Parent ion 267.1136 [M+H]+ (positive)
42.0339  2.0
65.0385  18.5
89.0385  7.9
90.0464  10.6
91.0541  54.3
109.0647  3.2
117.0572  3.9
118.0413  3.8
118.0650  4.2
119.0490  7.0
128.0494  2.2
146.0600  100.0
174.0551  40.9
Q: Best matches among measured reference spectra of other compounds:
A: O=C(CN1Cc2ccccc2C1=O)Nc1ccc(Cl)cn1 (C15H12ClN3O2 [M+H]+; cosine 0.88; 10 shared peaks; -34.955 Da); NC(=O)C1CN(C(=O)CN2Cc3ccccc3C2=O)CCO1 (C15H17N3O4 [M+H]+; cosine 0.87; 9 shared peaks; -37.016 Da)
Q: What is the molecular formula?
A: C16H14N2O2
Q: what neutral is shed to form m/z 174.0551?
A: C6H7N
Q: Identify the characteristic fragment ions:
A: 91.0541 = benzyl/tropylium
Q: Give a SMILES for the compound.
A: O=C(CN1Cc2ccccc2C1=O)Nc1ccccc1
Q: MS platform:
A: Orbitrap ID-X, MSn scans merged into one pseudo-MS2
Q: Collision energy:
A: NCE 15/20/40/60 merged
